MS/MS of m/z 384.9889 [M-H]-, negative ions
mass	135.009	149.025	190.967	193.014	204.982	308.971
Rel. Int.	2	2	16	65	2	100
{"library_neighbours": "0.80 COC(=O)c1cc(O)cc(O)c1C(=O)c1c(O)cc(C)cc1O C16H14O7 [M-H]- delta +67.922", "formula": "C16H12Cl2O7", "smiles": "COc1c(Cl)c(C)c(Cl)c(O)c1C(=O)c1c(O)cc(O)cc1C(=O)O", "instrument": "Orbitrap ID-X", "collision_energy": "30% (normalized)"}
